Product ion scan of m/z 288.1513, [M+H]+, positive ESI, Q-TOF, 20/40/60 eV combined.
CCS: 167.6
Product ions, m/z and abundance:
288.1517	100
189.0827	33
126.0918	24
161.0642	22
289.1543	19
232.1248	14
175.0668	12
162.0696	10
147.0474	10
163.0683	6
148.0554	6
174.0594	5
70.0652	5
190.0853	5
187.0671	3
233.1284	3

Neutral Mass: 287.1434
Precursor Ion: C16H19FN3O+
Fragments: 232.1248 C13H15FN3+, 189.0827 C11H10FN2+, 175.0668 C10H8FN2+, 174.0594 C10H7FN2+, 163.0683 C9H8FN2+, 148.0554 C9H7FN+, 147.0474 C9H6FN+, 126.0918 C7H12NO+
Formula: C16H18FN3O
Rdbe: 9
Groups: amide, aniline nitrogen, benzene ring, pyridine, piperazine, aryl fluoride
Smiles: CCC(=O)N1CCN(c2ccnc3cc(F)ccc23)CC1
